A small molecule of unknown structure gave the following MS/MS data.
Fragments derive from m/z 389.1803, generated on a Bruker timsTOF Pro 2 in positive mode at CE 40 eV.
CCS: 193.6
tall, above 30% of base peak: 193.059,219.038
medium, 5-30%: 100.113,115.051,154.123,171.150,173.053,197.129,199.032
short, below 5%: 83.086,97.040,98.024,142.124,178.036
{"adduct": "[M+H]+", "neutral_mass": "388.1722", "precursor_ion": "C17H24F3N4O3+", "fragments": "219.038 C8H6F3N2O2+, 199.032 C8H5F2N2O2+, 193.059 C7H8F3N2O+, 171.150 C9H19N2O+, 154.123 C9H16NO+, 115.051 C4H7N2O2+, 100.113 C6H14N+, 83.086 C6H11+", "formula": "C17H23F3N4O3", "groups": "amide; methoxy; urea; pyridine; trifluoromethyl", "smiles": "C1(NC(=O)CCNC(=O)Nc2cnc(C(F)(F)F)cc2OC)CCCCC1"}
